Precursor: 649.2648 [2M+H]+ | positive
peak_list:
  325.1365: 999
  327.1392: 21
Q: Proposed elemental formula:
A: C16H18F2N2O3
Q: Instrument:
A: Bruker timsTOF Pro 2
Q: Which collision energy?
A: 20 eV
Q: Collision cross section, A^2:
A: 243.8
